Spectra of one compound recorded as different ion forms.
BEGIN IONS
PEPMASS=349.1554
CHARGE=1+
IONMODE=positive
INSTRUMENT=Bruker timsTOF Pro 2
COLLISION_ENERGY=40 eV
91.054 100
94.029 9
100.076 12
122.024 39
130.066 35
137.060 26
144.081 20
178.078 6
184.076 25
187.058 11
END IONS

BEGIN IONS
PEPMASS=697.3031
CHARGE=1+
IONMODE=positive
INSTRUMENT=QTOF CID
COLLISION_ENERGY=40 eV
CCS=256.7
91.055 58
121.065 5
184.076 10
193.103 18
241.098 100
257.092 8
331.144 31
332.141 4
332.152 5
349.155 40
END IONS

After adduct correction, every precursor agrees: 348.1481 from 349.1554 as [M+H]+; 348.1479 from 697.3031 as [2M+H]+.
Formula: C21H20N2O3
Fragments: from the [M+H]+ precursor, 178.078 C14H10+; 130.066 C9H8N+; 122.024 C6H4NO2+; 94.029 C5H4NO+; 91.054 C7H7+
Smiles: O=C(NCc1cccc(COCc2ccccc2)c1)c1cc[nH]c(=O)c1
Name: N-({3-[(benzyloxy)methyl]phenyl}methyl)-2-oxo-1,2-dihydropyridine-4-carboxamide
